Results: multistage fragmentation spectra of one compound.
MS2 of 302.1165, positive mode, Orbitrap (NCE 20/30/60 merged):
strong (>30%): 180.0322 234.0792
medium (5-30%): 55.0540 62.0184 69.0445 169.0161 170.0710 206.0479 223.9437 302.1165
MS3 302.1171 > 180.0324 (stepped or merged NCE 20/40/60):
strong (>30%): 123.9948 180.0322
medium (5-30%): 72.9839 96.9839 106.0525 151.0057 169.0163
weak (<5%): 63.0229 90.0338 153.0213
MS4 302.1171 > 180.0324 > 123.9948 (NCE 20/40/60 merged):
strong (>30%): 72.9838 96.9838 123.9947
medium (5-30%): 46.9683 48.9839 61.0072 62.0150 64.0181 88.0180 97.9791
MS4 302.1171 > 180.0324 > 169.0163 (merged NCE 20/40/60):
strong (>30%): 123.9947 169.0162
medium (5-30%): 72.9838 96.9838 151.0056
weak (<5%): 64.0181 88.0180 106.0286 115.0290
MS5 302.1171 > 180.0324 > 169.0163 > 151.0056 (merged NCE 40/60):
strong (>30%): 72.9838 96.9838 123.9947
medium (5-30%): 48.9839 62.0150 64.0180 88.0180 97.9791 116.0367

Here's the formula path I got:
C15H17ClN5+ -(C7H10N2)-> C8H7ClN3+ -(C2H4N2)-> C6H3ClN+
- which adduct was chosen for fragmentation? [M+H]+
- Composition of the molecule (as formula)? C15H16ClN5
- Structure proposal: C1CC(n2ccnc2)CCN1c1nc(C)c(C#N)cc1Cl
